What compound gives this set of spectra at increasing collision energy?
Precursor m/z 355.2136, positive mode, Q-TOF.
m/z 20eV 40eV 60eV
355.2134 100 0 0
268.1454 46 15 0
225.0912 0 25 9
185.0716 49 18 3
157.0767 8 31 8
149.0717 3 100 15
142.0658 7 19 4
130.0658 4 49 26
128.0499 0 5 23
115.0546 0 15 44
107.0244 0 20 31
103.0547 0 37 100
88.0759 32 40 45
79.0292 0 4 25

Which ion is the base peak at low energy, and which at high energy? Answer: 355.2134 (C20H27N4O2+) and 103.0547 (C8H7+), respectively.
adduct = [M+H]+
formula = C20H26N4O2
smiles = CC(C)Cc1nc(C#N)c(NCC(c2ccccc2)N2CCOCC2)o1
name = 2-(2-methylpropyl)-5-{[2-(morpholin-4-yl)-2-phenylethyl]amino}-1,3-oxazole-4-carbonitrile
